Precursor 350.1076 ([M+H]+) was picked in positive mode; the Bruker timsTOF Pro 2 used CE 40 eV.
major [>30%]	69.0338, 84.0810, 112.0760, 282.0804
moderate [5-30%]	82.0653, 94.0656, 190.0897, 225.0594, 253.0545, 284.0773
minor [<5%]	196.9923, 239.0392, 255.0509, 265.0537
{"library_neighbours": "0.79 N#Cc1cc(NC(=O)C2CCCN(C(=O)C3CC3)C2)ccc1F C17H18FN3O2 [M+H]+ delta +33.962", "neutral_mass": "349.0993", "candidate_formulas": "C18H15N5OS (+1.7 ppm), C14H20FNO6S (+2.3 ppm), C17H17ClFN3O2 (+2.8 ppm), C14H21Cl2F4N (+4.6 ppm), C17H19NO5S (+5.5 ppm); 85 CHNOPSFCl formulas within 10 ppm", "formula": "C17H17ClFN3O2", "fragments": "282.0804 C13H14ClFN3O+, 84.0810 C5H10N+, 69.0338 C4H5O+", "smiles": "O=C(C1CC1)N1CCCC(c2nc(-c3cccc(Cl)c3F)no2)C1"}
